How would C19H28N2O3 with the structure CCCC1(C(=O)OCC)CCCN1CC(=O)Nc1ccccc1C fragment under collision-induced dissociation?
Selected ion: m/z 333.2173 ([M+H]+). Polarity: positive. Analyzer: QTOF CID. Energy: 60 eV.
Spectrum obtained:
mass	Height
82.0656	14
83.0734	14
91.0548	6
95.0861	7
96.0814	21
108.0812	6
109.0890	13
110.0967	13
112.1123	13
120.0811	16
124.1126	100
128.0710	35
CCS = 180.5
